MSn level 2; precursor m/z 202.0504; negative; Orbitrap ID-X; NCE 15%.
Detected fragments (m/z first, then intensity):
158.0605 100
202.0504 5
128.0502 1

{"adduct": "[M-H]-", "formula": "C11H9NO3", "fragments": "158.0605 C10H8NO-", "smiles": "Cn1c(C(=O)O)cc(=O)c2ccccc21", "name": "1-Methyl-4-oxo-1,4-dihydroquinoline-2-carboxylic acid"}
